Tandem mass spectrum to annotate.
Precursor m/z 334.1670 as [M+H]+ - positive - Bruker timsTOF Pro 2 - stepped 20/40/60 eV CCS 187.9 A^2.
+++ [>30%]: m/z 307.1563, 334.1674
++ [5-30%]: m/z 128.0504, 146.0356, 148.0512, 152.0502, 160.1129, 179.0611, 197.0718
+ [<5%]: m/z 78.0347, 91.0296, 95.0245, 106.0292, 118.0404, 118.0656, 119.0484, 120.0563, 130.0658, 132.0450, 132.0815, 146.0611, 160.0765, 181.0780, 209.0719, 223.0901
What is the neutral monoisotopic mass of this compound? 333.1590
Determine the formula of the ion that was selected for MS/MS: C19H20N5O+
Interpret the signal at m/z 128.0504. C9H6N+
Based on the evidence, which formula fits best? C19H19N5O
Anyone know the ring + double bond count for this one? 13
Canonical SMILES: CC1CCCN(C(=O)c2ccc(-n3cncn3)nc2)c2ccccc21
